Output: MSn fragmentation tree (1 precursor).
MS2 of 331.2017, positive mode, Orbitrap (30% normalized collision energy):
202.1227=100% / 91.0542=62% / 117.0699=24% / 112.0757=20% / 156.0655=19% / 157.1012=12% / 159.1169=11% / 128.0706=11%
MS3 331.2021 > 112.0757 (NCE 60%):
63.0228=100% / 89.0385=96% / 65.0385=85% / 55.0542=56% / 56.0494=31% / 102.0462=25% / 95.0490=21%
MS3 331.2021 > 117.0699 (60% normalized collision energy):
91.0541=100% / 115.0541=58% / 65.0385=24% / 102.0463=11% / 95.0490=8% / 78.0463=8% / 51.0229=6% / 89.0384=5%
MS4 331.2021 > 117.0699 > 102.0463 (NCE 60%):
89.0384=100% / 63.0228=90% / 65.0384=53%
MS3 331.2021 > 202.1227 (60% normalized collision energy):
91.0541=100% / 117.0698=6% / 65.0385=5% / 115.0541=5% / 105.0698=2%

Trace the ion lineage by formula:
C19H27N2O3+ -(C13H17NO2)-> C6H10NO+
C19H27N2O3+ -(C10H18N2O3)-> C9H9+ -(CH3)-> C8H6+
C19H27N2O3+ -(C6H11NO2)-> C13H16NO+
Q: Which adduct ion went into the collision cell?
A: [M+H]+
Q: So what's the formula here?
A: C19H26N2O3
Q: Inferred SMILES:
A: O=C(O)C1CCN(C(=O)N2CCC(Cc3ccccc3)CC2)CC1
